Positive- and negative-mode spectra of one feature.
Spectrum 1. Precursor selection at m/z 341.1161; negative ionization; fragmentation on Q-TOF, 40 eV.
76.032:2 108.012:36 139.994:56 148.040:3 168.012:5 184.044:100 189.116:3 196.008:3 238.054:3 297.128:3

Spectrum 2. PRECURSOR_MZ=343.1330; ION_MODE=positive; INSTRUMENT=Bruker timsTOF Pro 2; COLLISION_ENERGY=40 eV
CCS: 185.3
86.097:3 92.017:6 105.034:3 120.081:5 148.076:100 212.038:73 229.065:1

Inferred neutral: 342.1234 from 341.1161 as [M-H]-, 342.1257 from 343.1330 as [M+H]+
Formula: C15H22N2O5S
Fragments: from the [M+H]+ precursor, 212.038 C9H10NO3S+; 92.017 C2H6NOS+
Smiles: N(C)(C)S(=O)(=O)c1ccc(C(=O)NC(C(=O)O)C(C)(C)C)cc1
Name: (2S)-2-{[4-(dimethylsulfamoyl)phenyl]formamido}-3,3-dimethylbutanoic acid
